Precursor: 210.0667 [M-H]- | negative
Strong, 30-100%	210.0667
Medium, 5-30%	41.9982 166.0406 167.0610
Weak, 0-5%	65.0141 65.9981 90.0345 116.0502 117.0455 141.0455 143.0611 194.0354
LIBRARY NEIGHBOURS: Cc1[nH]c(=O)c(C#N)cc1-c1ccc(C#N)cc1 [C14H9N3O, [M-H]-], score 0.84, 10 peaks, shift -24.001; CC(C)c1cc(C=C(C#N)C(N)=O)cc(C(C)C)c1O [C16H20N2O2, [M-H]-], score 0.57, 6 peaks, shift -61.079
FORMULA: C12H9N3O
GROUPS: nitrile, pyridine
NAME: milrinone
SMILES: Cc1[nH]c(=O)c(C#N)cc1-c1ccncc1
INSTRUMENT: Orbitrap ID-X
COLLISION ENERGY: NCE 20/60 merged
